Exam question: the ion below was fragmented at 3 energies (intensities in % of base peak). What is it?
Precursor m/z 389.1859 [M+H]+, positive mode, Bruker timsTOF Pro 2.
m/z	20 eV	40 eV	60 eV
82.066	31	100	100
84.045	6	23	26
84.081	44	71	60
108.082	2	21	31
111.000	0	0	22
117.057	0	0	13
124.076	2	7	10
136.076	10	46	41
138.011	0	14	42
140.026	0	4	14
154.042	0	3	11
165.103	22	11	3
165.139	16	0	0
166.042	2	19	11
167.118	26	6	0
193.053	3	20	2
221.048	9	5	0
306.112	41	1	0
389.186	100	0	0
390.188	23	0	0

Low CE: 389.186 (C19H26ClN6O+) most intense. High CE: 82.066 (C5H8N+) most intense.
Q: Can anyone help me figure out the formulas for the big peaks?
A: 306.112 C14H17ClN5O+, 193.053 C10H10ClN2+, 166.042 C9H9ClN+, 154.042 C8H9ClN+, 140.026 C7H7ClN+, 138.011 C7H5ClN+, 117.057 C8H7N+, 111.000 C6H4Cl+
Q: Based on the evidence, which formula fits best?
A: C19H25ClN6O
Q: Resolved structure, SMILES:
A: c1(C(=O)N2CCN(c3ccc(Cl)cc3)CC2)nnn(C2CCNCC2)c1C
Q: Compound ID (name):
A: 1-(4-chlorophenyl)-4-[5-methyl-1-(piperidin-4-yl)-1H-1,2,3-triazole-4-carbonyl]piperazine
